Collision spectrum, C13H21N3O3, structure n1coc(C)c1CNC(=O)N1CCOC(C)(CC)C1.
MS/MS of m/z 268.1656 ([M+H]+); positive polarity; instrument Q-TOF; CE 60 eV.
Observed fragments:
mz = [96.045,70.029,69.034,70.066,82.066,69.071,88.040,84.081,130.123,94.066,85.090,112.113]
rel_int = [100,56,33,29,8,8,7,7,6,5,5,4]
assignment = ["C5H6NO+","C3H4NO+","C4H5O+","C4H8N+","C5H8N+","C5H9+","C3H6NO2+","C5H10N+","C7H16NO+","C6H8N+","C5H11N+","C7H14N+"]
